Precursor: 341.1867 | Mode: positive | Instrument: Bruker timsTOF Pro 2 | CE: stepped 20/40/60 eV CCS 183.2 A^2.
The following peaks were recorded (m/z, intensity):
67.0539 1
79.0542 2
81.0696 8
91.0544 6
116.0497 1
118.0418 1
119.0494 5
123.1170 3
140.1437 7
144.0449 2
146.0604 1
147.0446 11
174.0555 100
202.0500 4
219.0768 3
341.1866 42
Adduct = [M+H]+
Neutral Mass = 340.1787
Precursor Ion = C20H25N2O3+
Fragments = 219.0768 C11H11N2O3+, 202.0500 C11H8NO3+, 174.0555 C10H8NO2+, 147.0446 C9H7O2+, 140.1437 C9H18N+, 119.0494 C8H7O+, 91.0544 C7H7+, 81.0696 C6H9+
Formula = C20H24N2O3
Rdbe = 10
Groups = amide, imide, benzene ring, pyrrolidine
Smiles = Cc1ccc2c(c1)C(=O)N(CC(=O)N1CCCC1C1CCCC1)C2=O
